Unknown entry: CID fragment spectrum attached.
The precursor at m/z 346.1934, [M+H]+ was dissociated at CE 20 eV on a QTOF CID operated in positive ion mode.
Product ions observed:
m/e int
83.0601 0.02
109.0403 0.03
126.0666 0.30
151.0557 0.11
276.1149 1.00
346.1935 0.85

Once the [M+H]+ adduct is accounted for, M = 346.1934 - 1.0073 = 345.1861 Da.
Neutral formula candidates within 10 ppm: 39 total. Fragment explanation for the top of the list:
C19H24FN3O2 +2.5 ppm, 100%
C11H23N9O4 -3.4 ppm, 100%
C22H23N3O +5.8 ppm, 100%
Fragment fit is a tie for C19H24FN3O2 and C11H23N9O4. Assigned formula C19H24FN3O2 (+2.5 ppm, RDBE 9).
Breaking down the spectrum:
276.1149 C14H15FN3O2+, loss of C5H10
151.0557 C9H8FO+, loss of C10H17N3O
126.0666 C5H8N3O+, loss of C14H17FO
Cleaved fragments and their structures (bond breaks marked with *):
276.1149 *n1ncc(C(=O)NC2c3cccc(F)c3OC2C)c1C
151.0557 *C1c2cccc(F)c2OC1C
126.0666 *NC(=O)c1cnn(*)c1C
Conclusion: N-(7-fluoro-2-methyl-2,3-dihydro-1-benzofuran-3-yl)-5-methyl-1-(pentan-3-yl)-1H-pyrazole-4-carboxamide, C19H24FN3O2, CCC(CC)n1ncc(C(=O)NC2c3cccc(F)c3OC2C)c1C.
